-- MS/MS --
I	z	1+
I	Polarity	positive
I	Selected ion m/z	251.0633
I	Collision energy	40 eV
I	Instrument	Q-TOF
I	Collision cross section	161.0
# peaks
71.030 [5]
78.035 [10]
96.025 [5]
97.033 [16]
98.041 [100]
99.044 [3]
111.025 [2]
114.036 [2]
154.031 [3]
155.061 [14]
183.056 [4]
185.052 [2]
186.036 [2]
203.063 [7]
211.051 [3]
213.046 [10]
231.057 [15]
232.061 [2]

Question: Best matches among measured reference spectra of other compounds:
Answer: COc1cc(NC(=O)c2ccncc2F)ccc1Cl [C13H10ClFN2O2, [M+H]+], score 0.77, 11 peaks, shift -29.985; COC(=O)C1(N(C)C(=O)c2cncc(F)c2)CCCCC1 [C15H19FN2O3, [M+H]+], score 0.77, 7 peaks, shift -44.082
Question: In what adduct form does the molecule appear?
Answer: [M+H]+
Question: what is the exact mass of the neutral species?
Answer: 250.0554
Question: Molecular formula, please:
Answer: C12H8F2N2O2
Question: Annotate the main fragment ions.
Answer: 231.057 C12H8FN2O2+; 213.046 C12H6FN2O+; 96.025 C5H3FN+
Question: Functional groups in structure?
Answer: amide; phenol; benzene ring; pyridine; aryl fluoride
Question: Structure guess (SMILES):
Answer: O=C(Nc1cc(O)cc(F)c1)c1ccncc1F
